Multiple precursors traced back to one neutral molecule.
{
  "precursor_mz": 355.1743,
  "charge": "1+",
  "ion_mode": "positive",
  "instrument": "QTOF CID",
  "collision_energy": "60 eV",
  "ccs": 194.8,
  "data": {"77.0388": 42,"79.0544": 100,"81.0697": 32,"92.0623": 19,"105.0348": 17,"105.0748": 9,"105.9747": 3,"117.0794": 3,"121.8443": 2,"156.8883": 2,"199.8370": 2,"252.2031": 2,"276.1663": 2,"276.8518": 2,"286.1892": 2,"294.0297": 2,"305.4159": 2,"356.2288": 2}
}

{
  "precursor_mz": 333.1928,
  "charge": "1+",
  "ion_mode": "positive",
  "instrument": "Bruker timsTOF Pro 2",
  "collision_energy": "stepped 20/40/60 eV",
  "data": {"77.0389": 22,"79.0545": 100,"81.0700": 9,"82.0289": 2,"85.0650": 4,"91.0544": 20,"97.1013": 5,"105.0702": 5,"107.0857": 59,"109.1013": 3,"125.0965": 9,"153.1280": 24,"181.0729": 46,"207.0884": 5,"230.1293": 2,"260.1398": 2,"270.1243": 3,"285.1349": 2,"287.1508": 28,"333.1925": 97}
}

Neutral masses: 332.1851 from 355.1743 as [M+Na]+; 332.1855 from 333.1928 as [M+H]+.
formula	C17H24N4O3
fragments	from the [M+H]+ precursor, 287.1508 C15H19N4O2+; 181.0729 C7H9N4O2+; 153.1280 C10H17O+; 107.0857 C8H11+; 79.0545 C6H7+
smiles	Cn1c(NC2CC(OCC)C23CCCC3)c(C#N)c(=O)n(C)c1=O
